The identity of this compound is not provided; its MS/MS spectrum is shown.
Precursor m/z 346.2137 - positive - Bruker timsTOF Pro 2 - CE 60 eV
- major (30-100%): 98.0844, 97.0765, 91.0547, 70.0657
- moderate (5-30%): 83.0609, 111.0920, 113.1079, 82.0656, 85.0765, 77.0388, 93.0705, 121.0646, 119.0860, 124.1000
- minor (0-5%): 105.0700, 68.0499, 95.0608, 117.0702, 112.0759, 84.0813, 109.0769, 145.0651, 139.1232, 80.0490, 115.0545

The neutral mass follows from [M+H]+ as 346.2137 - 1.0073 = 345.2064 Da.
Formula: C19H27N3O3, +3.4 ppm, RDBE 8 (one of 26 candidates at 10 ppm).
Candidate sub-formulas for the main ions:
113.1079 C6H13N2+, loss of C13H15NO3
111.0920 C6H11N2+, loss of C13H17NO3
98.0844 C5H10N2+, loss of C14H18NO3
97.0765 C5H9N2+, loss of C14H19NO3
91.0547 C7H7+, loss of C12H21N3O3
85.0765 C4H9N2+, loss of C15H19NO3
83.0609 C4H7N2+, loss of C15H21NO3
82.0656 C5H8N+, loss of C14H20N2O3
70.0657 C4H8N+, loss of C15H20N2O3
Annotated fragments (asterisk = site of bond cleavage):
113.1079 *CN1CCN(C*)CC1
111.0920 *CN1CCN(C*)CC1
91.0547 *c1ccc(C)cc1
85.0765 *N1CCN(*)CC1
Formula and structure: C19H27N3O3; Cc1ccc(OCC(O)CN2CCN(Cc3cc(C)on3)CC2)cc1
